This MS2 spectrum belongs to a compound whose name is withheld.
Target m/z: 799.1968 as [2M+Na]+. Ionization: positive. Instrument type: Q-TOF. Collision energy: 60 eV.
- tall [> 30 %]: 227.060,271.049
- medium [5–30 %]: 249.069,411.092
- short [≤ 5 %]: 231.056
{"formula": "C20H15F3N2O3", "smiles": "Cc1cc(=O)c(C(=O)OC(C)c2c(F)cccc2F)nn1-c1ccccc1F"}
